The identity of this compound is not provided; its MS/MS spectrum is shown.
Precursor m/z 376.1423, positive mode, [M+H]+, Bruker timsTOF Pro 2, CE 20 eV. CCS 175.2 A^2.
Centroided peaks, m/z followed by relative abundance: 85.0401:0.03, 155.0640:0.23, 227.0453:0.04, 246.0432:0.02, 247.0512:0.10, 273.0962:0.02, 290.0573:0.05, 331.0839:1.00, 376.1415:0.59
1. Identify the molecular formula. C15H20F3N5OS
2. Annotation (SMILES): Cc1noc(C2(C(F)(F)F)CCN(Cc3ncc(CN(C)C)s3)C2)n1
